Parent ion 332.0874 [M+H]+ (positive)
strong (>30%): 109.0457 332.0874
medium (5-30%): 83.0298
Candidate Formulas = C16H14FN3O2S (+3.2 ppm), C9H17ClF2N5O2P (+7.5 ppm), C15H13F4NO3 (-9.2 ppm); 76 CHNOPSFCl formulas within 10 ppm
Formula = C16H14FN3O2S
Fragments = 109.0457 C7H6F+
Smiles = CS(=O)(=O)c1ccc2ncnc(NCc3ccc(F)cc3)c2c1
Instrument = Bruker timsTOF Pro 2
Collision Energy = stepped 20/40/60 eV
Ccs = 179.8
